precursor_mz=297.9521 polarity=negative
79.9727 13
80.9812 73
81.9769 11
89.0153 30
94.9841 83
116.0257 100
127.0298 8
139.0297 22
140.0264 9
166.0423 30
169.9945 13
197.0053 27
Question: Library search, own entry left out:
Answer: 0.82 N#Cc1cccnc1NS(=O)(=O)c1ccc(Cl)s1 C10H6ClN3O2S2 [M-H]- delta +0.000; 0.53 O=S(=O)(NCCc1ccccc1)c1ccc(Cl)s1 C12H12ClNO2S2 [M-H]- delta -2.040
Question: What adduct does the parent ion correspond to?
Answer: [M-H]-
Question: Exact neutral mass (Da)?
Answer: 298.9590
Question: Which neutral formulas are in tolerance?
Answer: C10H6ClN3O2S2 (+1.3 ppm), C9H6N3O3PS2 (+1.9 ppm), C8H2FN5O3S2 (+3.6 ppm), C15H3ClFNOS (-4.7 ppm), C11H7ClNO3PS (+7.0 ppm); 42 CHNOPSFCl formulas within 10 ppm
Question: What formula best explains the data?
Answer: C10H6ClN3O2S2
Question: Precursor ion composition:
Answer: C10H5ClN3O2S2-
Question: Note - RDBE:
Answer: 9
Question: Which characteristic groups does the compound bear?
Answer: nitrile; sulfonamide; pyridine; thiophene; aryl chloride
Question: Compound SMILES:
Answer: N#Cc1ccnc(NS(=O)(=O)c2ccc(Cl)s2)c1
Question: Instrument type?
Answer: Bruker timsTOF Pro 2
Question: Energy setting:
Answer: 60 eV
Question: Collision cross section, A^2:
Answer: 158.3
